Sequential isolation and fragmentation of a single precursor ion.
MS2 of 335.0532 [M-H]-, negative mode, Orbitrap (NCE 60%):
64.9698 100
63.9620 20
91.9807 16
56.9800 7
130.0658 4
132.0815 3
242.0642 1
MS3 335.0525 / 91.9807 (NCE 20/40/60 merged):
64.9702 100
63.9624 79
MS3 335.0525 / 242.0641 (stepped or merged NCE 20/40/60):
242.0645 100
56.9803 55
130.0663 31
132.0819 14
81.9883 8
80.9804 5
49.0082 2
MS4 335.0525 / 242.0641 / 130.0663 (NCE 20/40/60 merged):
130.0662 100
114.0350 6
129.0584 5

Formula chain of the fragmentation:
C15H15N2O3S2-, minus C14H13NOS gives CH2NO2S-
C15H15N2O3S2-, minus CH3NO2S gives C14H12NOS-, minus C5H4OS gives C9H8N-
formula: C15H16N2O3S2
smiles: CNS(=O)(=O)c1csc(C(=O)N2CCc3cccc(C)c32)c1
